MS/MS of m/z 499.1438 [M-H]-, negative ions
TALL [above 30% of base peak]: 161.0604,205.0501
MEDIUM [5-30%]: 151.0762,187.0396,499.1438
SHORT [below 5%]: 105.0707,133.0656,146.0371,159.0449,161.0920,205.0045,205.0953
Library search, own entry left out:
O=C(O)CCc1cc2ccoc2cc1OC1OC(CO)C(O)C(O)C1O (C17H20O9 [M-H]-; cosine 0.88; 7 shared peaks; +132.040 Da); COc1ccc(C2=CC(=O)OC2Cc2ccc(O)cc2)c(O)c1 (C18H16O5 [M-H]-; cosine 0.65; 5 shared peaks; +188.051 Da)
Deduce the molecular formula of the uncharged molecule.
C22H28O13
Which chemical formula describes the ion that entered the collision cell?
C22H27O13-
What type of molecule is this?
Carbohydrates and carbohydrate conjugates
Groups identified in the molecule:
carboxylic acid, alcohol, glycoside, benzene ring, furan
Compound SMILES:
O=C(O)CCc1cc2ccoc2cc1OC1OC(COC2OCC(O)(CO)C2O)C(O)C(O)C1O
Instrument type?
Orbitrap ID-X
Collision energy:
NCE 20/30/60 merged
